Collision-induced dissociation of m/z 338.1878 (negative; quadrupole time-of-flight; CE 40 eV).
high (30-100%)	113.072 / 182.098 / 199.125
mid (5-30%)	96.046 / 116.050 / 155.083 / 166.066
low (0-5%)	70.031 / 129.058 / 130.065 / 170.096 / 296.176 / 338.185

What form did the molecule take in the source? [M-H]-. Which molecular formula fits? C20H25N3O2. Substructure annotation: amide, benzene ring, indole, piperidine, pyrrolidine. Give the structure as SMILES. CC(=O)N1CCC(C(=O)N2CCCCC2c2cc3ccccc3[nH]2)C1.
